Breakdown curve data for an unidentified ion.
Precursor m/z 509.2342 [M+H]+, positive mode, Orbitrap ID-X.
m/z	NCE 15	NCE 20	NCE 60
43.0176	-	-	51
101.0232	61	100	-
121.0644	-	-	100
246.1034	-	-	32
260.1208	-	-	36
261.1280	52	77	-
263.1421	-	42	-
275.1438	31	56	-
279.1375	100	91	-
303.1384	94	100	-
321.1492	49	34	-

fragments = 321.1492 C18H22FO4+; 275.1438 C17H20FO2+; 261.1280 C16H18FO2+; 260.1208 C16H17FO2+; 121.0644 C8H9O+; 101.0232 C4H5O3+; 43.0176 C2H3O+
formula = C27H34F2O7
smiles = CCCC(=O)OC1(C(=O)COC(C)=O)CCC2C3CC(F)C4=CC(=O)C=CC4(C)C3(F)C(O)CC21C
name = difluprednate
